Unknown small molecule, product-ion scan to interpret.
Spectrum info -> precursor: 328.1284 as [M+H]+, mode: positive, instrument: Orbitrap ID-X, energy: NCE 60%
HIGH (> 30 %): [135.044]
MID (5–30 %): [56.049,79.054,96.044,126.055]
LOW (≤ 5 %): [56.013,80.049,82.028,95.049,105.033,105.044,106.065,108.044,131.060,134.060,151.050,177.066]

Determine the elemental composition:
C17H17N3O4
Structure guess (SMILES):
O=C(NCc1ccc2c(c1)OCO2)N1CC(Oc2cccnc2)C1
